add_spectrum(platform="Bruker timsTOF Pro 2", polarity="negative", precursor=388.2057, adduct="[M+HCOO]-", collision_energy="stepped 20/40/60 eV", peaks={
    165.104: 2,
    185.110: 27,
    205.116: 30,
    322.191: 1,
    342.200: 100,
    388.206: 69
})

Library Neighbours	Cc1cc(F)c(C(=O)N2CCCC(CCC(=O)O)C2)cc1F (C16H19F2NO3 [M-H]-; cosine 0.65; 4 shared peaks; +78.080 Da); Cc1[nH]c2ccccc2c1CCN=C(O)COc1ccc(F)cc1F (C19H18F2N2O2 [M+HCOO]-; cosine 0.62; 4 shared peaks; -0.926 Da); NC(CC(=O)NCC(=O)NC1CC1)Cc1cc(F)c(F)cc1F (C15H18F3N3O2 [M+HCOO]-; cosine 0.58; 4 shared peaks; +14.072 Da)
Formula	C17H27F2N3O2
Fragments	342.200 C17H26F2N3O2-, 205.116 C9H15F2N2O-, 185.110 C9H14FN2O-
Smiles	CC(NC(=O)NC1CC(=O)N2CCCCC12)C1CCC(F)(F)CC1
